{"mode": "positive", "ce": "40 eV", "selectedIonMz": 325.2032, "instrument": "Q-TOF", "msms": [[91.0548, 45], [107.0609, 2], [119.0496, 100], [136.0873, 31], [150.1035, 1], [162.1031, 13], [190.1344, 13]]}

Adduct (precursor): [M+H]+. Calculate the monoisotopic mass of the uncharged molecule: 324.1950. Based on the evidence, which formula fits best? C19H24N4O. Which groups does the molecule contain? amide; benzene ring; piperidine; pyrimidine. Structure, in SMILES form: Cc1cc(C)nc(N2CCC(NC(=O)c3ccccc3C)CC2)n1.
